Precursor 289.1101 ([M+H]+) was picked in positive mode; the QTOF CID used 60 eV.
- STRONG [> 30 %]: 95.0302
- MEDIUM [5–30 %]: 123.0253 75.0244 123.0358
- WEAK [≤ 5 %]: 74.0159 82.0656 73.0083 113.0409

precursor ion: C14H14FN4O2+
fragments: 95.0302 C6H4F+
formula: C14H13FN4O2
groups: amide; nitrile; benzene ring; aryl fluoride
smiles: CCC(CC#N)NC(=O)c1noc(-c2ccc(F)cc2)n1
name: N-(1-cyanobutan-2-yl)-5-(4-fluorophenyl)-1,2,4-oxadiazole-3-carboxamide
